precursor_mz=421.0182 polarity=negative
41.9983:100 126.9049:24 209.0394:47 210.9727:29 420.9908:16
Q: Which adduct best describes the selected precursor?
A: [M-H]-
Q: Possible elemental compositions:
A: C19H16Cl2N2O3S (-0.9 ppm), C12H7ClF4N8O3 (-2.6 ppm), C12H13Cl2FN8O2S (+2.7 ppm), C17H15ClN4O3S2 (-4.6 ppm); 169 CHNOPSFCl formulas within 5 ppm
Q: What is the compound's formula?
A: C19H16Cl2N2O3S
Q: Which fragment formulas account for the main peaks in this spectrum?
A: 210.9727 C10H5Cl2O-, 41.9983 CNO-
Q: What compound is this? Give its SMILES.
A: N(CCCNC(=O)c1cccs1)C(=O)c1ccc(-c2ccc(Cl)c(Cl)c2)o1
Q: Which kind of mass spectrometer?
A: Orbitrap ID-X
Q: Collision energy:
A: NCE 30%
